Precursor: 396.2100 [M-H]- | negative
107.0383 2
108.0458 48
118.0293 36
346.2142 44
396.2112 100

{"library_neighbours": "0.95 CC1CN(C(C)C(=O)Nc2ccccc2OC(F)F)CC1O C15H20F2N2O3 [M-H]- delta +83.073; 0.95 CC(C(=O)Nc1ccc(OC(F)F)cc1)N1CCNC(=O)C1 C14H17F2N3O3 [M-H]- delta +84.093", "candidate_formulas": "C20H29F2N3O3 (-1.1 ppm), C21H33FNO3P (-2.3 ppm), C19H37Cl2NO3 (+5.6 ppm), C12H28FN9O5 (-6.2 ppm), C19H24FN9 (+8.6 ppm); 55 CHNOPSFCl formulas within 10 ppm", "formula": "C20H29F2N3O3", "smiles": "CC(C(=O)Nc1ccccc1OC(F)F)N1CCN(CC2CCOCC2)CC1", "instrument": "Bruker timsTOF Pro 2", "collision_energy": "20/40/60 eV combined", "ccs": "200.9"}
